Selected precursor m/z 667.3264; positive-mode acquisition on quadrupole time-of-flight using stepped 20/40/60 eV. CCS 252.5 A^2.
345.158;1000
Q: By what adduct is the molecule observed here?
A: [2M+Na]+
Q: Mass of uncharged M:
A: 322.1681
Q: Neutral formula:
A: C20H22N2O2
Q: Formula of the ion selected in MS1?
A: C40H44N4NaO4+
Q: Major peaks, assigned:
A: 345.158 C20H22N2NaO2+
